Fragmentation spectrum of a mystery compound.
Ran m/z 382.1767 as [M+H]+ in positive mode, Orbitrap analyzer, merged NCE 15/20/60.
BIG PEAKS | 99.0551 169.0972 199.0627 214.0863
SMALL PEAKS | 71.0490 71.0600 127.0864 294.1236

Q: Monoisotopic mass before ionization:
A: 381.1689
Q: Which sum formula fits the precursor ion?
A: C21H24N3O4+
Q: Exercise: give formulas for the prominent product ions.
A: 294.1236 C17H16N3O2+; 214.0863 C13H12NO2+; 199.0627 C12H9NO2+; 169.0972 C8H13N2O2+; 99.0551 C4H7N2O+
Q: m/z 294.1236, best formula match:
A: C17H16N3O2+
Q: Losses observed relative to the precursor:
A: C4H8O2 (C4H8O2) to 294.1236
Q: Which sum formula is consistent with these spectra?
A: C21H23N3O4
Q: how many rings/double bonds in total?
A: 12
Q: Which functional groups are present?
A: amide, methoxy, benzene ring, furan
Q: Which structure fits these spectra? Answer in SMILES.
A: COc1cc2c(cc1NC(=O)CC(C)=NNC(=O)C(C)C)oc1ccccc12
